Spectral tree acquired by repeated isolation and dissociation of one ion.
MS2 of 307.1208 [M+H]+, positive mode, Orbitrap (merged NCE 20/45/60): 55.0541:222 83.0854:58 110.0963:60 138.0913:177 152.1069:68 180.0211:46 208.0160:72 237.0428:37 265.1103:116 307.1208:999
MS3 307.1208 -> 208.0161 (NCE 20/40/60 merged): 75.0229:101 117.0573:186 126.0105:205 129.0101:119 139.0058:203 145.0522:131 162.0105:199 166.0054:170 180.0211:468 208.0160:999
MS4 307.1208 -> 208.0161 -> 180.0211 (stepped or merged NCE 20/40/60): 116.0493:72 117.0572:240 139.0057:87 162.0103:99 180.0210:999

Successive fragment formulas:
C16H20ClN2O2+ -(C6H13N)-> C10H7ClNO2+ -(CO)-> C9H7ClNO+
FORMULA: C16H19ClN2O2
SMILES: O=C1CC(N2CCCCCC2)C(=O)N1c1ccc(Cl)cc1
